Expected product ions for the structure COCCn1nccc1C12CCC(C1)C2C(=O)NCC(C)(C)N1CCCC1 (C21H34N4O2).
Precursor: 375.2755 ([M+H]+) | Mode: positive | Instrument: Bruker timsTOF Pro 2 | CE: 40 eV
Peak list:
abundant (over 30%): 233.1291 [C13H17N2O2+]; 304.2028 [C17H26N3O2+]
less abundant (5 to 30%): 201.1030 [C12H13N2O+]; 191.1187 [C11H15N2O+]; 205.1344 [C12H17N2O+]; 173.1080 [C11H13N2+]; 159.0919 [C10H11N2+]
low abundance (up to 5%): 175.0871 [C10H11N2O+]
CCS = 187.3
